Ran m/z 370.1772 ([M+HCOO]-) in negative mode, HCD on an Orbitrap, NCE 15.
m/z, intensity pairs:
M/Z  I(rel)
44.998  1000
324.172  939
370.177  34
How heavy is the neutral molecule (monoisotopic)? 325.1790. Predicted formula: C19H23N3O2. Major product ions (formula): 324.172 C19H22N3O2-. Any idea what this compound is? N-BENZYL-6-OXO-1-[2-(PYRROLIDIN-1-YL)ETHYL]-1,6-DIHYDROPYRIDINE-3-CARBOXAMIDE. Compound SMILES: O=C(NCc1ccccc1)c1ccc(=O)n(CCN2CCCC2)c1.
